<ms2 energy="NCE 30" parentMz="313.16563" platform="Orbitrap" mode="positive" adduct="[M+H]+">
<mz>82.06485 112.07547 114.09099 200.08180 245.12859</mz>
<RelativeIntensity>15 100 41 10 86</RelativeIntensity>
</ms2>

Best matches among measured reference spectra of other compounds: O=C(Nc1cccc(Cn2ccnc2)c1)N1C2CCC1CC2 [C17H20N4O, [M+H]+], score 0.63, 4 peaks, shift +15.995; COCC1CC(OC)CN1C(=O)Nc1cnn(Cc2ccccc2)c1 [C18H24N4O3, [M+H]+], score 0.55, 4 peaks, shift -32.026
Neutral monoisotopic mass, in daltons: 312.1586
Formula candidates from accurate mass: C17H20N4O2 (-0.9 ppm), C12H21ClN8 (+1.9 ppm), C10H20N10S (-3.1 ppm), C12H20F4N4O (+3.3 ppm); 17 CHNOPSFCl formulas within 5 ppm
Empirical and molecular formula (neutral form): C17H20N4O2
Resolved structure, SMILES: O=C(Nc1cccc(Cn2cccn2)c1)N1C2CCC1COC2
